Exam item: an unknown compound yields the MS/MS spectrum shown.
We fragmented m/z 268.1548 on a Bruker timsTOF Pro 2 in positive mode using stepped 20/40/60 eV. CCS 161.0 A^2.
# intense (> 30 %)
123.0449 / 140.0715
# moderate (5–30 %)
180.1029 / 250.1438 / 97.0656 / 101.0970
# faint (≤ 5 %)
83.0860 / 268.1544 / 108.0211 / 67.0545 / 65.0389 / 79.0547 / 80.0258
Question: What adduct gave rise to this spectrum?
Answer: [M+H]+
Question: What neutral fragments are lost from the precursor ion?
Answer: C4H8O2 (C4H8O2) to 180.1029
Question: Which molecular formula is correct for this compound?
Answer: C14H21NO4
Question: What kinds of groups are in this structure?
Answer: carboxylic acid; amide; furan
Question: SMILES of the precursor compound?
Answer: O=C(O)C(C)(C)C(C)(C)NC(=O)c1ccc(CC)o1
Question: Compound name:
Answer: 3-[(5-ethylfuran-2-yl)formamido]-2,2,3-trimethylbutanoic acid
